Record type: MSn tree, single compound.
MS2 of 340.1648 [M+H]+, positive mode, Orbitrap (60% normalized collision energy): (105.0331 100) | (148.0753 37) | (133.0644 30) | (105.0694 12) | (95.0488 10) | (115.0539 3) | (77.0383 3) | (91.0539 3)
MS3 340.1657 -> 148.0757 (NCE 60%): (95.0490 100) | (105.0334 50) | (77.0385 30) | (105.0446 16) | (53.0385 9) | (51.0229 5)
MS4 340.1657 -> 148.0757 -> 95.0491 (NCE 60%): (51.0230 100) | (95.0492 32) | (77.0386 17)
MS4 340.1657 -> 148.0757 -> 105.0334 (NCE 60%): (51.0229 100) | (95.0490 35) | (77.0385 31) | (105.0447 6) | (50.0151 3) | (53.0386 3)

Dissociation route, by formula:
C19H22N3O3+ -(C10H12N2O2)-> C9H10NO+ -(C3H3N)-> C6H7O+
C19H22N3O3+ -(C10H12N2O2)-> C9H10NO+ -(C2H5N)-> C7H5O+
Q: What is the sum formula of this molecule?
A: C19H21N3O3
Q: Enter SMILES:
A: O=C(NCCNC(=O)c1ccccc1)NC1c2ccccc2CC1O
